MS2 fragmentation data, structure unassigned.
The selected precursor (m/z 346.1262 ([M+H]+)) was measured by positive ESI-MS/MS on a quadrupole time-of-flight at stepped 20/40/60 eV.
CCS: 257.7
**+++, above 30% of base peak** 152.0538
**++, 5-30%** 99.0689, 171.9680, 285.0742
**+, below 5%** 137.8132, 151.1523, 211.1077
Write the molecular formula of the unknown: C14H23N3O3S2. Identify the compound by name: N,N-dimethyl-2-[methyl(2-methyl-4,5,6,7-tetrahydro-1,3-benzothiazol-7-yl)sulfamoyl]propanamide. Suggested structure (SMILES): Cc1nc2c(s1)C(N(C)S(=O)(=O)C(C)C(=O)N(C)C)CCC2.
